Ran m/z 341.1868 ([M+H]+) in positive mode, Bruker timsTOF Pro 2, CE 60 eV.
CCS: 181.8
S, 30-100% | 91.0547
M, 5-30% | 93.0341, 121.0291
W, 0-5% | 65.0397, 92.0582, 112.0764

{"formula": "C20H24N2O3", "smiles": "O=C(NCC1CN(Cc2ccccc2)CCCO1)c1cccc(O)c1", "name": "N-[(4-benzyl-1,4-oxazepan-2-yl)methyl]-3-hydroxybenzamide"}
